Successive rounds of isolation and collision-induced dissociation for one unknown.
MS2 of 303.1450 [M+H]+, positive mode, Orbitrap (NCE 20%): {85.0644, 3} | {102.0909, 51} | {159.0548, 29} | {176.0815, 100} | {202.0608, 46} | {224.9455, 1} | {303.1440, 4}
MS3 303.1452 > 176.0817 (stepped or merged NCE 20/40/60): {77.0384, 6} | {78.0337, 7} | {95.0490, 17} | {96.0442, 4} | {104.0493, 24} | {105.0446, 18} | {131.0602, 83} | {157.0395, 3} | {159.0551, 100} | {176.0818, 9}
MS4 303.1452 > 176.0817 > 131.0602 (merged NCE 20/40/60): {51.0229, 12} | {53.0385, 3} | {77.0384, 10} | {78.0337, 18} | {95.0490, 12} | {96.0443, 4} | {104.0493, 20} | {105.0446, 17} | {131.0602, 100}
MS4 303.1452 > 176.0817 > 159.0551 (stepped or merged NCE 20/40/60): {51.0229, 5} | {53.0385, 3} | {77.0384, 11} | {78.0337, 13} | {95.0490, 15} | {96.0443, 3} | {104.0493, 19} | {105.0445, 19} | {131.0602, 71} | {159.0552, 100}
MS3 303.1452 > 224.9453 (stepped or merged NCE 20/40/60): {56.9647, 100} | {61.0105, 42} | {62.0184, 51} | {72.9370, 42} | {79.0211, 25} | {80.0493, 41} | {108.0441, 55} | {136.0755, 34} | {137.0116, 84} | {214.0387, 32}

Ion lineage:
C15H19N4O3+ -(C6H9NO2)-> C9H10N3O+ -(CH3NO)-> C8H7N2+
C15H19N4O3+ -(C6H9NO2)-> C9H10N3O+ -(H3N)-> C9H7N2O+
Assigned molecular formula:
C15H18N4O3
Enter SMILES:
O=C(NCc1nccnc1-c1ccoc1)NCC1CCCO1
